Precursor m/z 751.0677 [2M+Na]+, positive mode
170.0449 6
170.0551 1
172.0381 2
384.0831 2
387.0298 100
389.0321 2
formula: C15H13ClN4O3S
precursor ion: C30H26Cl2N8NaO6S2+
instrument: Bruker timsTOF Pro 2
collision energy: 20 eV
ccs: 260.3
